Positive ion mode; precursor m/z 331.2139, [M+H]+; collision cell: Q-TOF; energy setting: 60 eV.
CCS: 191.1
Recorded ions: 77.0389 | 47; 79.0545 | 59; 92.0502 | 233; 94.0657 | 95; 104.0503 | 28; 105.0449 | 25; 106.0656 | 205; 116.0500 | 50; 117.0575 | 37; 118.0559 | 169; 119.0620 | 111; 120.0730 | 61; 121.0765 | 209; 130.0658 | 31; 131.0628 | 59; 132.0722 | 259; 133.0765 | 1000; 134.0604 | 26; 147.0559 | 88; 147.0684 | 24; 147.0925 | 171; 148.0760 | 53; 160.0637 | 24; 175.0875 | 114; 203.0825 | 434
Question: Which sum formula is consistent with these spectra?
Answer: C18H26N4O2
Question: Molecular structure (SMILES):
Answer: CCCN1CCN(C(=O)c2ccc3c(c2)NC(=O)CCN3C)CC1
